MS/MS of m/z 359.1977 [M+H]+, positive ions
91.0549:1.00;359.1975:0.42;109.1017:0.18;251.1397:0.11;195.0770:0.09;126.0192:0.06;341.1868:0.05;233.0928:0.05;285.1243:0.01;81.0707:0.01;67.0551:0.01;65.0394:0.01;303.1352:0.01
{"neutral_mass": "358.1893", "formula": "C20H26N2O4", "groups": "amide, methoxy, benzene ring", "smiles": "COc1cc(C(=O)N(Cc2ccccc2)C2CC(C)(C)OC2(C)C)on1", "instrument": "Bruker timsTOF Pro 2", "collision_energy": "20/40/60 eV combined", "ccs": "184.4"}
